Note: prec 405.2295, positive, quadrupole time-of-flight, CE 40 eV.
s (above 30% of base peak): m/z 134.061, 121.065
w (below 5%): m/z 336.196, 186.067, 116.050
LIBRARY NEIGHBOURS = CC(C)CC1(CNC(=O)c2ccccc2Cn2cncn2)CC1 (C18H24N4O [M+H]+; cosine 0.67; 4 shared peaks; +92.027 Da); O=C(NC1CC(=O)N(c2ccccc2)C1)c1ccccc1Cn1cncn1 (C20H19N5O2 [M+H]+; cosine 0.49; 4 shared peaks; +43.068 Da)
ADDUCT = [M+H]+
FORMULA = C24H28N4O2
GROUPS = amide; methoxy; benzene ring
SMILES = COc1ccc(C2(CNC(=O)c3ccccc3Cn3cncn3)CCCCC2)cc1
